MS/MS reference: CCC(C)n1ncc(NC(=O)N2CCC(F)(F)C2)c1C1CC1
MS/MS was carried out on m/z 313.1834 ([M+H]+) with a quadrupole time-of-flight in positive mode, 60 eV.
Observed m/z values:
s, over 30% at m/z 122.035.
m, 5 to 30% at m/z 86.041 [C4H5FN+] / 88.057 [C4H7FN+] / 95.061 / 108.061 [C4H8F2N+] / 110.036 / 134.042 [C5H6F2NO+] / 150.067 [C7H8N3O+].
